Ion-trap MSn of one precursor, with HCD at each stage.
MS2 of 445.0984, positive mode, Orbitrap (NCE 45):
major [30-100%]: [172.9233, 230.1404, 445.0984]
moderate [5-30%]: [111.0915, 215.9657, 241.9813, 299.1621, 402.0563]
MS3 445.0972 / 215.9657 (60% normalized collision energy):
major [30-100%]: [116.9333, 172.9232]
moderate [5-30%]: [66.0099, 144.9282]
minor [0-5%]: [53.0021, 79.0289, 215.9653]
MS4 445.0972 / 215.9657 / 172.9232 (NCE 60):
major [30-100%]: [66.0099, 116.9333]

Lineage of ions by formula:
C19H22BrN6O2+, minus C12H15N5 gives C7H7BrNO2+, minus C2H5N gives C5H2BrO2+
Q: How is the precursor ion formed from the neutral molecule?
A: [M+H]+
Q: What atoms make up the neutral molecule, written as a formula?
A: C19H21BrN6O2
Q: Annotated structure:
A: Cc1nn(-c2ccc(N3CCN(C(=O)c4ccc(Br)o4)CC3)nn2)c(C)c1C
